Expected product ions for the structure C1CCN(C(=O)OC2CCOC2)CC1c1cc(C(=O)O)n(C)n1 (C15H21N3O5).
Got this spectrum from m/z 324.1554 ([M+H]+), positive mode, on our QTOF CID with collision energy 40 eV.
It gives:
70.0656/20 [C4H8N+]
71.0498/22 [C4H7O+]
135.0562/31 [C7H7N2O+]
139.0514/100 [C6H7N2O2+]
141.0670/44 [C6H9N2O2+]
175.0871/24 [C10H11N2O+]
175.1114/21
191.0815/29 [C10H11N2O2+]
193.0980/53 [C10H13N2O2+]
210.1246/84 [C10H16N3O2+]
219.0775/33 [C11H11N2O3+]
236.1030/86 [C11H14N3O3+]
CCS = 173.4
